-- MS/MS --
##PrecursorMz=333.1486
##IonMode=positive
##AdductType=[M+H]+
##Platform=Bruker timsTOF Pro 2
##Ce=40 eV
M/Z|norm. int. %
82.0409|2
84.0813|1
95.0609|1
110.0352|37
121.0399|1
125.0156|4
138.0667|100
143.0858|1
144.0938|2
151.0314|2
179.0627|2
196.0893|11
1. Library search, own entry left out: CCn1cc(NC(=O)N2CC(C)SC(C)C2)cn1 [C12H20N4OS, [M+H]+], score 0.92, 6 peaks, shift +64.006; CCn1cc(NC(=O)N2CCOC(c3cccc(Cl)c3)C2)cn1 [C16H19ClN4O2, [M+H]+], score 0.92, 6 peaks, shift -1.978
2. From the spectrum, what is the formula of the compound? C17H21ClN4O
3. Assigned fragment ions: 196.0893 C11H15ClN+, 138.0667 C6H8N3O+, 125.0156 C7H6Cl+, 110.0352 C4H4N3O+
4. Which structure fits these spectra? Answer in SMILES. CCn1cc(NC(=O)N2CCC(c3ccc(Cl)cc3)CC2)cn1
5. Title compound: 4-(4-chlorophenyl)-N-(1-ethyl-1H-pyrazol-4-yl)piperidine-1-carboxamide
